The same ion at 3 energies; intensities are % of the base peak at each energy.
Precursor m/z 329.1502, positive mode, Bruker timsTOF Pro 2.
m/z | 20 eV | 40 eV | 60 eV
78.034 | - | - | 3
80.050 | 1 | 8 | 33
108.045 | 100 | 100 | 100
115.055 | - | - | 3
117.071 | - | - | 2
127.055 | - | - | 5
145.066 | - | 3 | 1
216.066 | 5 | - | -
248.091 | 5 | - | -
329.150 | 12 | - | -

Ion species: [M+H]+. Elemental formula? C18H20N2O4. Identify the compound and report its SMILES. COC(=O)C1CN(C(=O)c2cccn2C)CC1c1ccc(O)cc1.
